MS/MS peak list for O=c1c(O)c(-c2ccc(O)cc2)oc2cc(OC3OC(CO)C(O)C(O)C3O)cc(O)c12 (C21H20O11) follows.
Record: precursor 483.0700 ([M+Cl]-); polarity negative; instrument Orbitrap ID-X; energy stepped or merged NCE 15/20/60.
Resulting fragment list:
<83.0137, 4>(C4H3O2-) <107.0139, 13>(C6H3O2-) <151.0038, 83>(C7H3O4-) <164.0116, 3>(C8H4O4-) <169.0144, 15> <213.0563, 6> <229.0507, 5> <241.0512, 6>(C14H9O4-) <257.0462, 43>(C14H9O5-) <284.0334, 83>(C15H8O6-) <285.0409, 87>(C15H9O6-) <447.0934, 100>(C21H19O11-)
